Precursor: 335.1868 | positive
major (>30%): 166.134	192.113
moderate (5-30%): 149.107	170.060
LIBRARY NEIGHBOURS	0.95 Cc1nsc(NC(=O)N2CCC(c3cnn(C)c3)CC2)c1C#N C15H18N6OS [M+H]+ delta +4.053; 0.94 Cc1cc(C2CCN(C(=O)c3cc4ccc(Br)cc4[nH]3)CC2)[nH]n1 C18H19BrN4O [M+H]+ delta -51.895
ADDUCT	[M+H]+
FORMULA	C20H22N4O
NAME	4-[(1H-imidazol-2-yl)methyl]-1-(5-phenyl-1H-pyrrole-2-carbonyl)piperidine
SMILES	O=C(c1ccc(-c2ccccc2)[nH]1)N1CCC(Cc2ncc[nH]2)CC1
INSTRUMENT	Orbitrap ID-X
COLLISION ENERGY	NCE 30
